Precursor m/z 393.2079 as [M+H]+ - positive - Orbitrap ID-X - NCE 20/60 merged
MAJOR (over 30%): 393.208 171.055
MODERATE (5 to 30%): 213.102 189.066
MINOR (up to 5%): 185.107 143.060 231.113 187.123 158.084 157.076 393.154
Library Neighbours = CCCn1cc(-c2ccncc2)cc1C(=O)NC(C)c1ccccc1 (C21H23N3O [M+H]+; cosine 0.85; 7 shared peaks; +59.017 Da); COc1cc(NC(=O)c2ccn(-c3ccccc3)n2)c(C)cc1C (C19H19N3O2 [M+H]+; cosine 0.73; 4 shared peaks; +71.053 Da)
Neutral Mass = 392.2012
Candidate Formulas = C17H32F4O3S (-0.5 ppm), C23H25FN4O (-1.6 ppm), C17H30ClF5N2 (-2.9 ppm); 37 CHNOPSFCl formulas within 5 ppm
Formula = C23H25FN4O
Precursor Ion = C23H26FN4O+
Smiles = CCCn1cc(-c2ccncc2)cc1C(=O)N1CCN(c2ccc(F)cc2)CC1
Name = 1-(4-FLUOROPHENYL)-4-[1-PROPYL-4-(PYRIDIN-4-YL)-1H-PYRROLE-2-CARBONYL]PIPERAZINE
